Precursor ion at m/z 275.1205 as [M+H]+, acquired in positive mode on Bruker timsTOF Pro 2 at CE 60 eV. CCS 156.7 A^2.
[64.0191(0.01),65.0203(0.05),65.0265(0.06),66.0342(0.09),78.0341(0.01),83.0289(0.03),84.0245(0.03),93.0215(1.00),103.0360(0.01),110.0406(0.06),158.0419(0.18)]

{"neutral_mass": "274.1129", "candidate_formulas": "C12H16F2N2O3 (+1.2 ppm), C17H19ClO (+2.8 ppm), C10H21F2O4P (-4.8 ppm), C14H23ClOS (-9.5 ppm); 26 CHNOPSFCl formulas within 10 ppm", "formula": "C12H16F2N2O3", "smiles": "CC(C)(CO)NC(=O)c1cccc(OCC(F)F)n1"}
